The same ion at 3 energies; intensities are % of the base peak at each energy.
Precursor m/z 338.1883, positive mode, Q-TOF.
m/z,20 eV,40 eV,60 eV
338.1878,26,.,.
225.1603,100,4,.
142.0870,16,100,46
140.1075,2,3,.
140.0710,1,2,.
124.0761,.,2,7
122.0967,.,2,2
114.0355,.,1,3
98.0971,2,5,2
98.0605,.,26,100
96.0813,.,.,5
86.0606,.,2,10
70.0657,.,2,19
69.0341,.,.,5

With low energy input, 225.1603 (C12H21N2O2+) is the prominent product ion; with high energy input, 98.0605 (C5H8NO+) is.
Adduct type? [M+H]+
Molecular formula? C17H24FN3O3
Write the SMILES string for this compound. C1CCC(=O)N1CC(O)CN1CCC(Oc2ncccc2F)CC1
